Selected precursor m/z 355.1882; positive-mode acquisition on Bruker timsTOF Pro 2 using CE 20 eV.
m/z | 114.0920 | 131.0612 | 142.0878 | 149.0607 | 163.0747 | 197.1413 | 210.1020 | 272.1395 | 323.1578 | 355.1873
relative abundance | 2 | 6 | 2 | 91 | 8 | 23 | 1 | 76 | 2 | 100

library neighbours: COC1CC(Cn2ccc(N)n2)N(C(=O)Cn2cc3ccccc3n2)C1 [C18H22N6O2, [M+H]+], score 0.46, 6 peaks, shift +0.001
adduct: [M+H]+
formula: C18H22N6O2
smiles: COC1CC(Cn2ccc(N)n2)N(C(=O)Cn2ncc3ccccc32)C1
